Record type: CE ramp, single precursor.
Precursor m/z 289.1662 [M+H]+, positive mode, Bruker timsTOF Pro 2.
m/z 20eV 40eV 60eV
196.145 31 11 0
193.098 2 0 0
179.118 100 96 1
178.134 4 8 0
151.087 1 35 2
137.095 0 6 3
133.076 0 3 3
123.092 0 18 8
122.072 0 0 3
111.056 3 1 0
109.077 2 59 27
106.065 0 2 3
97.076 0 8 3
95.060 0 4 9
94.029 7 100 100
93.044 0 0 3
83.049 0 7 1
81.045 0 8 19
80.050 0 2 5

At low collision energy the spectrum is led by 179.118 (C10H15N2O+); at high energy, 94.029 (C5H4NO+) takes over.
1. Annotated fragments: 196.145 C10H18N3O+; 179.118 C10H15N2O+; 151.087 C8H11N2O+; 123.092 C7H11N2+; 109.077 C6H9N2+; 94.029 C5H4NO+; 81.045 C4H5N2+
2. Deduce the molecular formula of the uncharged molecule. C15H20N4O2
3. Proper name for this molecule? N-[(2R,3S)-2-(1-ethyl-1H-pyrazol-4-yl)oxan-3-yl]-1H-pyrrole-3-carboxamide
4. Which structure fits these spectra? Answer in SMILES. CCn1cc(C2OCCCC2NC(=O)c2cc[nH]c2)cn1
